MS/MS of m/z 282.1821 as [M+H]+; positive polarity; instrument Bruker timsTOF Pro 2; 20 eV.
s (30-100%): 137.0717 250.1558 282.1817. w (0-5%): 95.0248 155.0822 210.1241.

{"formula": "C14H23N3O3", "fragments": "250.1558 C13H20N3O2+; 137.0717 C7H9N2O+; 95.0248 C4H3N2O+", "neutral_losses": "CH4O (methanol) to 250.1558", "smiles": "c1(C(=O)N2CC(OC)CC2COC)cn(C(C)C)cn1"}
